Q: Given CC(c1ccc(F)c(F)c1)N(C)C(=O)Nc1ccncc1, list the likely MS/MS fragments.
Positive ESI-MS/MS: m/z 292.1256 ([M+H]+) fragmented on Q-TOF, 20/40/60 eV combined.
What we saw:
peaks = [(91.0552, 21), (95.0613, 119), (101.0395, 106), (115.0365, 21, "C6H5F2+"), (121.0408, 1000, "C6H5N2O+"), (141.0520, 303, "C8H7F2+"), (172.0942, 40, "C9H12F2N+"), (292.1262, 108, "C15H16F2N3O+")]
CCS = 167.8
